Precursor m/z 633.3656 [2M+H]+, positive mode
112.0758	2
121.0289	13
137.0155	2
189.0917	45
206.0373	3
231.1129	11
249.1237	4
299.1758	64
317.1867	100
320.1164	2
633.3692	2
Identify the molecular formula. C18H24N2O3. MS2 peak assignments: 317.1867 C18H25N2O3+, 299.1758 C18H23N2O2+, 231.1129 C13H15N2O2+, 189.0917 C12H13O2+, 121.0289 C7H5O2+. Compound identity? 3-(cyclopentyloxy)-N-{[(2R)-6-oxopiperidin-2-yl]methyl}benzamide. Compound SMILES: O=C1CCCC(CNC(=O)c2cccc(OC3CCCC3)c2)N1. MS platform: Bruker timsTOF Pro 2. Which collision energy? stepped 20/40/60 eV. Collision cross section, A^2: 249.3.
